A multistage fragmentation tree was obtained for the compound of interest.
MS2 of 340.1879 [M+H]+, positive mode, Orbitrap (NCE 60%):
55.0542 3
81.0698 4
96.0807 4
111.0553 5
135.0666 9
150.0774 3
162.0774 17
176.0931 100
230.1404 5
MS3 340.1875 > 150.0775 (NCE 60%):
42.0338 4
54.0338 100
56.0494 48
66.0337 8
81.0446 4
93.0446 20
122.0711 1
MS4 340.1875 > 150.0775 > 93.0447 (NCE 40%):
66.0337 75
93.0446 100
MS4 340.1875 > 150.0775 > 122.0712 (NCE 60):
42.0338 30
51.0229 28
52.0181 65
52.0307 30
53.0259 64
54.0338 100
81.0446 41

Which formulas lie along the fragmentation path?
C17H22N7O+ -(C11H14N2O)-> C6H8N5+ -(CH3N3)-> C5H5N2+
C17H22N7O+ -(C11H14N2O)-> C6H8N5+ -(N2)-> C6H8N3+
{"formula": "C17H21N7O", "smiles": "Cc1cnc(OCC2CCCN(c3ccc4nnc(C)n4n3)C2)nc1"}
